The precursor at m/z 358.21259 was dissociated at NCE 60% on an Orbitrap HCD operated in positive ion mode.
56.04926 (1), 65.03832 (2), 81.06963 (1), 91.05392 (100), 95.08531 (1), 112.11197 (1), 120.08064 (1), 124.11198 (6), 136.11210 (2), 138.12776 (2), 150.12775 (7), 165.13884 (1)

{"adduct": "[M+H]+", "candidate_formulas": "C20H27N3O3 (+0.2 ppm), C12H31N5O5S (+2.0 ppm), C15H28ClN7O (+2.6 ppm); 21 CHNOPSFCl formulas within 5 ppm", "formula": "C20H27N3O3", "groups": "amide; tertiary amine; carbamate; benzene ring; pyrrolidine", "smiles": "O=C(NCC(=O)N1CC(N2CC3CCCC3C2)C1)OCc1ccccc1"}
